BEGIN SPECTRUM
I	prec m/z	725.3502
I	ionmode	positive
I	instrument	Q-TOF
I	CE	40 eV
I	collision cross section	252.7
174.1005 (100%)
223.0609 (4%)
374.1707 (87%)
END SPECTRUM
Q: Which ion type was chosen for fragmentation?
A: [2M+Na]+
Q: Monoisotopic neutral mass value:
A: 351.1808
Q: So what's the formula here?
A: C18H21N7O
Q: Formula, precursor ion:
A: C36H42N14NaO2+
Q: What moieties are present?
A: urea, pyridine, pyrrolidine, imidazole, pyrazole
Q: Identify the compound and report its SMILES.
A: Cn1ccnc1C1CCN(C(=O)Nc2ccn(Cc3ccncc3)n2)C1
